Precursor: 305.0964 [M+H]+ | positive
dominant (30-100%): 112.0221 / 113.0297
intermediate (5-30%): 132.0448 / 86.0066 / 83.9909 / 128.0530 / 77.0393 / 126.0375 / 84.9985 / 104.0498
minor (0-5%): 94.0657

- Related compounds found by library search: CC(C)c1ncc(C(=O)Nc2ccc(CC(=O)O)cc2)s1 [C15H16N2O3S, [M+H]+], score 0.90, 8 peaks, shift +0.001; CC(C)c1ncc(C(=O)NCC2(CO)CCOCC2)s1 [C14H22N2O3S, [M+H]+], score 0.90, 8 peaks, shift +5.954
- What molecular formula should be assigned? C15H16N2O3S
- Determine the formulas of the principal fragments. 132.0448 C8H6NO+; 113.0297 C5H7NS+; 112.0221 C5H6NS+
- Which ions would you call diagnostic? 77.0393 = phenyl
- Functional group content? carboxylic acid; amide; benzene ring; thiazole
- Candidate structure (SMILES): CC(C)c1ncc(C(=O)Nc2cccc(CC(=O)O)c2)s1
- What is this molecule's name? 2-{3-[2-(propan-2-yl)-1,3-thiazole-5-amido]phenyl}acetic acid
- Instrument: Bruker timsTOF Pro 2
- Collision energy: 60 eV
- CCS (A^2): 167.5
